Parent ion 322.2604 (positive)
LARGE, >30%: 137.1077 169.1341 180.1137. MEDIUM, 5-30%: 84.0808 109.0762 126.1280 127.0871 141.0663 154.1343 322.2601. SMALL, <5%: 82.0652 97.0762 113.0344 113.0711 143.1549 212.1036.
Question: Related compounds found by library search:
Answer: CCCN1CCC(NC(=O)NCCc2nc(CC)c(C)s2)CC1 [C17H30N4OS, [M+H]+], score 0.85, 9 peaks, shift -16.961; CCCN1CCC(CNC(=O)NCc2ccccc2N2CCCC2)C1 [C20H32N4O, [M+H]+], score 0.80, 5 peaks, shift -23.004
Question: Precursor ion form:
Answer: [M+H]+
Question: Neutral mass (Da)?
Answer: 321.2529
Question: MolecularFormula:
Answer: C17H31N5O
Question: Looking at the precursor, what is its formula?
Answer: C17H32N5O+
Question: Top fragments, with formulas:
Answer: 180.1137 C9H14N3O+; 169.1341 C9H17N2O+; 154.1343 C8H16N3+; 137.1077 C8H13N2+; 127.0871 C6H11N2O+; 126.1280 C8H16N+; 109.0762 C6H9N2+; 84.0808 C5H10N+
Question: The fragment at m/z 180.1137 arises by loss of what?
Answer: C8H18N2
Question: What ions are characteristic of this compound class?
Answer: 84.0808 = tetrahydropyridinium (piperidine type)
Question: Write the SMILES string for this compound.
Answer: Cc1cc(C)n(CCCNC(=O)NC2CCN(C(C)C)CC2)n1
Question: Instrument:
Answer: Bruker timsTOF Pro 2
Question: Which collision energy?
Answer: stepped 20/40/60 eV
Question: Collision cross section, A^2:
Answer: 179.8
